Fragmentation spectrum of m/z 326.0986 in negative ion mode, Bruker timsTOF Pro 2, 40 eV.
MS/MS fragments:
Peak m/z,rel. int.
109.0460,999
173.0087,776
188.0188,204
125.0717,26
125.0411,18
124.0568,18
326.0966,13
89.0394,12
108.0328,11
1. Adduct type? [M-H]-
2. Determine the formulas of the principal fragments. 188.0188 C7H7FNO2S-; 173.0087 C7H6FO2S-; 109.0460 C7H6F-
3. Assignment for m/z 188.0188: C7H7FNO2S-
4. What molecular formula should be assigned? C14H18FN3O3S
5. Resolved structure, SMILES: c1(S(=O)(=O)NCc2coc(CN(C)C)n2)ccc(F)cc1C
